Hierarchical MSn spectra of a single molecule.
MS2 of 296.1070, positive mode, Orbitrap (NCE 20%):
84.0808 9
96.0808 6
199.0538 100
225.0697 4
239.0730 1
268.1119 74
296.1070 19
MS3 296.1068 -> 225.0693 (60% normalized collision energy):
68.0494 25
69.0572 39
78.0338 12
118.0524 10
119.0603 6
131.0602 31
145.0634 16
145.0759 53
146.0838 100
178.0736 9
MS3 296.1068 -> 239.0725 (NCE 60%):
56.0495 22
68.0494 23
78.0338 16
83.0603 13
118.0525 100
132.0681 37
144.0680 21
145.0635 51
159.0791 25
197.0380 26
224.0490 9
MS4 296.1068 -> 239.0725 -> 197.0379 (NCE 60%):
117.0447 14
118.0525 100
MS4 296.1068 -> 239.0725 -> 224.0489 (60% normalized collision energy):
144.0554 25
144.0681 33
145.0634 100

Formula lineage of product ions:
C13H18N3O3S+ -(C3H5NO)-> C10H13N2O2S+
adduct: [M+H]+
formula: C13H17N3O3S
name: 1-cyclopropyl-4-(5-methanesulfonylpyridin-2-yl)piperazin-2-one
smiles: CS(=O)(=O)c1ccc(N2CCN(C3CC3)C(=O)C2)nc1
